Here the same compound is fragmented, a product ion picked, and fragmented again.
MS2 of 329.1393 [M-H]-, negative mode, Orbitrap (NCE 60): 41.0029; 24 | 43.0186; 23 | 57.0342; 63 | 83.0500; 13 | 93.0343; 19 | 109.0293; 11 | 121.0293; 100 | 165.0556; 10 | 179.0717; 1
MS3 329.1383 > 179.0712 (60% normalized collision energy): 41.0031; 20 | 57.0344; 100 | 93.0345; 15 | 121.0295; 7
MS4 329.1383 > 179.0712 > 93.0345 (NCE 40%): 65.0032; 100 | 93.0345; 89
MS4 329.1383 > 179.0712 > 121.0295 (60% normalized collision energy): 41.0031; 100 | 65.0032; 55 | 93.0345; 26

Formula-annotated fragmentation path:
C19H21O5- -(C9H10O2)-> C10H11O3- -(C4H6O2)-> C6H5O-
C19H21O5- -(C9H10O2)-> C10H11O3- -(C3H6O)-> C7H5O2-
Question: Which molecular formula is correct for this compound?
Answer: C19H22O5
Question: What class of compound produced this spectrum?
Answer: Phenylpropanoids and polyketides > Diarylheptanoids > Linear diarylheptanoids
Question: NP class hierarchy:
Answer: Shikimates and Phenylpropanoids; Diarylheptanoids; Linear diarylheptanoids
Question: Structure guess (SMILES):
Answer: C(=O)(CCc1ccc(O)cc1)CC(O)CCc1ccc(O)c(O)c1
Question: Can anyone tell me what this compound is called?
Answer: (5S)-7-(3,4-dihydroxyphenyl)-5-hydroxy-1-(4-hydroxyphenyl)heptan-3-one
Question: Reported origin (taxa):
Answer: Curcuma kwangsiensis, Alnus japonica
